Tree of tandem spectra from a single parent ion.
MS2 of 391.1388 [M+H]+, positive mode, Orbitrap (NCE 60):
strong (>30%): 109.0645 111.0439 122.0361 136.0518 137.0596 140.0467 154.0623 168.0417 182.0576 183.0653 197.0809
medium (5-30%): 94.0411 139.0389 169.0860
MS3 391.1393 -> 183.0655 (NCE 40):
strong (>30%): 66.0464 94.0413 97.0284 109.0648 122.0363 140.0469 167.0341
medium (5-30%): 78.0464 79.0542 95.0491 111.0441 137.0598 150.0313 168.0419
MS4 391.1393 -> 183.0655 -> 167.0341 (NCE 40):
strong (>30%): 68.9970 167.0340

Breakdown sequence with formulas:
C20H23O8+ -(C11H12O4)-> C9H11O4+ -(CH4)-> C8H7O4+
Q: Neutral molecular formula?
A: C20H22O8
Q: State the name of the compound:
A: challenge-224
Q: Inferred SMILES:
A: COc1cc2c(c(OC)c1OC)OCC1c3cc(O)c(OC)c(OC)c3OC21
